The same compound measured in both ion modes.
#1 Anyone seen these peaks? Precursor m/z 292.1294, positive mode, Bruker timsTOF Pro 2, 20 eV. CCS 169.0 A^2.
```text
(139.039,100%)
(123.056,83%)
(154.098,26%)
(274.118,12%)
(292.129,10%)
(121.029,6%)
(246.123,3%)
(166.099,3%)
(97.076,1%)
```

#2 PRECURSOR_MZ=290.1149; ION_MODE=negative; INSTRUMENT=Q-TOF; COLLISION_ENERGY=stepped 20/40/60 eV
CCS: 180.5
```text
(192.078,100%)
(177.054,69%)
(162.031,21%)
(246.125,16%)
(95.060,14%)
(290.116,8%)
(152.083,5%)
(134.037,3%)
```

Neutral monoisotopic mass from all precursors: 291.1221 from 292.1294 as [M+H]+; 291.1222 from 290.1149 as [M-H]-.
Q: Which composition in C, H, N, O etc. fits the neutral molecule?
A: C14H17N3O4
Q: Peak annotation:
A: from the [M-H]- precursor, 246.125 C13H16N3O2-, 152.083 C7H10N3O-, 134.037 C6H4N3O-, 95.060 C5H7N2-
Q: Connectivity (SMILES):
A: Cc1nn(C)cc1C(=O)N(C)Cc1cc(C(=O)O)c(C)o1
